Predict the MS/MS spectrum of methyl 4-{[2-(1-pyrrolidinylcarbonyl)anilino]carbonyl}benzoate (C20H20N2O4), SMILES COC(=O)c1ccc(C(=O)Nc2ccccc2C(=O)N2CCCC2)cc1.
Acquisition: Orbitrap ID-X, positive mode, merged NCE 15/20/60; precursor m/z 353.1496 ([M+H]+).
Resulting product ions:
mz,intensity,formula
72.0803,999,C4H10N+
135.0435,24,C8H7O2+
146.0231,128,C8H4NO2+
163.0384,410,C9H7O3+
282.0761,390,C16H12NO4+
